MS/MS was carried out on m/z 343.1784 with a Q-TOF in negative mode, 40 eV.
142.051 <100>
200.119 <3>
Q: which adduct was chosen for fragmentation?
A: [M-H]-
Q: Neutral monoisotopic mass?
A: 344.1848
Q: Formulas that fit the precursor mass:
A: C18H24N4O3 (+2.4 ppm), C9H29N8O2PS (-4.4 ppm), C14H30ClFN2O4 (-6.2 ppm); 41 CHNOPSFCl formulas within 10 ppm
Q: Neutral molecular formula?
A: C18H24N4O3
Q: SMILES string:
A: Cc1cc(C)cc(-n2nc(NC(=O)NC3(CO)CCOC3)cc2C)c1
